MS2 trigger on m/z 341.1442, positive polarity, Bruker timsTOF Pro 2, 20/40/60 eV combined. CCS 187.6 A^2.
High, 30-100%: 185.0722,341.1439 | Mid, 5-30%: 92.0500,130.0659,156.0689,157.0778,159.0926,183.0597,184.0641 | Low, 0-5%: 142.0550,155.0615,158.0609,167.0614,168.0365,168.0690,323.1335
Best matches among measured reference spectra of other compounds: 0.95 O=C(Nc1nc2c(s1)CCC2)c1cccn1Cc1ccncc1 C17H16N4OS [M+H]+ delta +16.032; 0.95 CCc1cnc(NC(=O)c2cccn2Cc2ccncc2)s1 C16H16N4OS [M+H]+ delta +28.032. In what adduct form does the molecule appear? [M+H]+. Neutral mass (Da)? 340.1358. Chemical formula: C18H20N4OS. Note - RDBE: 11. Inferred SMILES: CC(C)(C)c1cnc(NC(=O)c2cccn2Cc2ccncc2)s1.
